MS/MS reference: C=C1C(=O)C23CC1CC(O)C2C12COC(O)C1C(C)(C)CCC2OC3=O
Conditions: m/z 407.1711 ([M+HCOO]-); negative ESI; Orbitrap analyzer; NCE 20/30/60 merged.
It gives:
strong (>30%): 44.9977 [CHO2-] 361.1654 [C20H25O6-]
medium (5-30%): 257.1539 [C17H21O2-] 407.1713
weak (<5%): 229.1588 [C16H21O-] 269.1540 [C18H21O2-] 287.1647 [C18H23O3-] 313.1440 [C19H21O4-]
